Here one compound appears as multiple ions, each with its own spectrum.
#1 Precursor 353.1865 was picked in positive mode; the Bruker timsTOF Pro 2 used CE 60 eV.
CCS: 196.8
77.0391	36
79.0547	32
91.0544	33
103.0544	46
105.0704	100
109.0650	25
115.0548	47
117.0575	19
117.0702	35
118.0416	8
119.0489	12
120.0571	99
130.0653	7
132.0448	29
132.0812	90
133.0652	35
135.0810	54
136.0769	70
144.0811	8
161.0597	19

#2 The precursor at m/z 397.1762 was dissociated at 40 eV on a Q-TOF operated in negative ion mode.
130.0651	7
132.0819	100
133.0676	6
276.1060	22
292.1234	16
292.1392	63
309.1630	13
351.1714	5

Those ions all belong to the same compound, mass 352.1792 from 353.1865 as [M+H]+; 352.1780 from 397.1762 as [M+HCOO]-.
Empirical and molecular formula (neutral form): C21H24N2O3. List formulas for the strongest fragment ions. from the [M+H]+ precursor, 136.0769 C8H10NO+, 135.0810 C9H11O+, 132.0812 C9H10N+, 120.0571 C8H8O+, 105.0704 C8H9+. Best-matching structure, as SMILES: O(C)c1ccc(C(CC(=O)Nc2ccc3c(c2)CCC3)NC(C)=O)cc1. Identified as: N-(2,3-dihydro-1H-inden-5-yl)-3-acetamido-3-(4-methoxyphenyl)propanamide.
